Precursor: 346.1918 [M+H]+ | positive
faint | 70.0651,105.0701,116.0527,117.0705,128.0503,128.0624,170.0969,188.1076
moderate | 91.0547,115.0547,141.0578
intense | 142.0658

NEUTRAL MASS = 345.1841
FORMULA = C22H23N3O
FRAGMENTS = 142.0658 C10H8N+; 141.0578 C10H7N+; 117.0705 C9H9+; 115.0547 C9H7+; 91.0547 C7H7+
DIAGNOSTIC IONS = 91.0547 = benzyl/tropylium
RDBE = 13
SMILES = O=C(NCc1cccc2cccnc12)N1CCCC1Cc1ccccc1
NAME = 2-benzyl-N-[(quinolin-8-yl)methyl]pyrrolidine-1-carboxamide
INSTRUMENT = Bruker timsTOF Pro 2
COLLISION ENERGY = 60 eV
CCS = 177.3
